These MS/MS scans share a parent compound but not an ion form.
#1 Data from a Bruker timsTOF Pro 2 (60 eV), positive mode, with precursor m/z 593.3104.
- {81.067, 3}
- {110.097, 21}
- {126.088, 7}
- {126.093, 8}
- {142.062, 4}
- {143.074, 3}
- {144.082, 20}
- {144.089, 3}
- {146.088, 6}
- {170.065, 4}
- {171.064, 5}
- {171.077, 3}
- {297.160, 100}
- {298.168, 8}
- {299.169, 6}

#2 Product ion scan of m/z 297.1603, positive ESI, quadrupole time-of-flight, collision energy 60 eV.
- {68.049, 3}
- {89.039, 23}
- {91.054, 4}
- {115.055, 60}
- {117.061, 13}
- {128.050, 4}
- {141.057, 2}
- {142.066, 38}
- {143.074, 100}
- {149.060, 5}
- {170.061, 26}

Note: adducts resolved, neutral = 296.1516 from 593.3104 as [2M+H]+, 296.1530 from 297.1603 as [M+H]+.
{"formula": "C18H20N2O2", "fragments": "from the [M+H]+ precursor, 170.061 C11H8NO+; 149.060 C9H9O2+; 143.074 C10H9N+; 142.066 C10H8N+; 89.039 C7H5+", "smiles": "O=C(Cc1cnc2ccccc2c1)N1CCC(O)(C2CC2)C1"}
